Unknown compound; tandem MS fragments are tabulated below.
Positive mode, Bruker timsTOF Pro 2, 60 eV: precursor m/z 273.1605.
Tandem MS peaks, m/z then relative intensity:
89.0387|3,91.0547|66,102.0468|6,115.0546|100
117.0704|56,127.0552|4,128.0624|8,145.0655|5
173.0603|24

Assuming [M+H]+, subtracting the adduct gives 273.1605 - 1.0073 = 272.1532 Da for the neutral.
14 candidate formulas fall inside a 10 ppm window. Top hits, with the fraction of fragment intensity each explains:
C9H20N8S +0.2 ppm, 48%
C7H22FN6O2P +2.3 ppm, 69%
C16H20N2O2 +2.7 ppm, 99%
C11H21ClN6 +5.9 ppm, 26%
C9H17FN8O +8.4 ppm, 53%
C16H20N2O2 was retained as the molecular formula: +2.7 ppm, RDBE 8, best fragment agreement.
Working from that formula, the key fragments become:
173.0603 C11H9O2+, loss of C5H12N2
145.0655 C10H9O+, loss of C6H12N2O
128.0624 C10H8+, loss of C6H13N2O2
127.0552 C10H7+, loss of C6H14N2O2
117.0704 C9H9+, loss of C7H12N2O2
115.0546 C9H7+, loss of C7H14N2O2
102.0468 C8H6+, loss of C8H15N2O2
Substructures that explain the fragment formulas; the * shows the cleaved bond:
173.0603 *C(=O)c1oc2c(C)cccc2c1C
145.0655 *c1oc2c(C)cccc2c1C
The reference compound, Cc1c(C(=O)N2CCC(CN)C2)oc2c(C)cccc12, has the formula C16H20N2O2.
